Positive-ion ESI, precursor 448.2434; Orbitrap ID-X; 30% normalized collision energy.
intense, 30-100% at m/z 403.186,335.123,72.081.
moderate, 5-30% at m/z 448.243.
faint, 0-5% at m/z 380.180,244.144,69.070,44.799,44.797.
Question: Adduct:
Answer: [M+H]+
Question: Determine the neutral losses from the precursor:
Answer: C2H7N (dimethylamine or ethylamine) to 403.186
Question: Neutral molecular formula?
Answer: C22H28F3N7
Question: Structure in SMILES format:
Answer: CC(C1CC1)n1cnc2c(NCc3cccc(C(F)(F)F)c3)nc(NCCN(C)C)nc21
